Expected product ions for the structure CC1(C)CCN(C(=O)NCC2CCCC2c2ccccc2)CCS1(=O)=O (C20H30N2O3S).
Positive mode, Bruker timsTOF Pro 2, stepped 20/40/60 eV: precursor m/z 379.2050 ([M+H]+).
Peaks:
104.017/10, 110.028/2, 122.028/30, 178.091/100, 379.206/5
Collision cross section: 187.4
